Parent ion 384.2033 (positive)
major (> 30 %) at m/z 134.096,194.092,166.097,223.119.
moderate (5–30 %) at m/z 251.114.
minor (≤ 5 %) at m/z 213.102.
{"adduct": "[M+H]+", "neutral_mass": "383.1957", "formula": "C20H25N5O3", "rdbe": "11", "groups": "amide, benzene ring", "smiles": "C(=O)(CNC(=O)Cn1nc2n(c1=O)CCCCC2)N1CCc2ccccc2C1", "instrument": "Orbitrap ID-X", "collision_energy": "NCE 30"}
